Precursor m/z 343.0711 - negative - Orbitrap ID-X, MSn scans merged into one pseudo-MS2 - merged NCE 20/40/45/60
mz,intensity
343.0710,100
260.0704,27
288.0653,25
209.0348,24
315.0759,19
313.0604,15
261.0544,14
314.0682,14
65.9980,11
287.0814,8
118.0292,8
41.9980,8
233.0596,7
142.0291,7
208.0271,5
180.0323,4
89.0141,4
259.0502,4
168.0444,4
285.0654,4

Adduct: [M-H]-
Formula: C20H12N2O4
Smiles: N#Cc1c(-c2ccc3c(c2)OCO3)c2c([nH]c1=O)-c1ccccc1OC2
